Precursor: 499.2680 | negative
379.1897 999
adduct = [M+HCOO]-
formula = C24H34N6O3
fragments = 379.1897 C20H23N6O2-
smiles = c1cc(C)cc2c(=O)n(C)c3nnc(CN4CCCCC4C(C)NC(=O)OC(C)(C)C)n3c12
instrument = Bruker timsTOF Pro 2
collision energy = 20 eV
ccs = 219.3
